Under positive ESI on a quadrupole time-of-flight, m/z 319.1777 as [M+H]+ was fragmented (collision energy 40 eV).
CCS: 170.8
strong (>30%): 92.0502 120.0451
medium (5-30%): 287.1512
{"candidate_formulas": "C13H23FN4O4 (+0.3 ppm), C8H24ClFN8O2 (+3.0 ppm), C10H24F2N4O5 (-3.3 ppm), C16H22N4O3 (+3.9 ppm), C14H19FN8 (-3.9 ppm); 25 CHNOPSFCl formulas within 10 ppm", "formula": "C16H22N4O3", "rdbe": "8", "groups": "amide; methoxy; urea; pyridine; piperidine", "smiles": "COCCN1C(=O)NC2CN(C(=O)c3cccnc3C)CCC21", "name": "(3aR,7aS)-1-(2-methoxyethyl)-5-(2-methylpyridine-3-carbonyl)-octahydro-1H-imidazo[4,5-c]pyridin-2-one"}
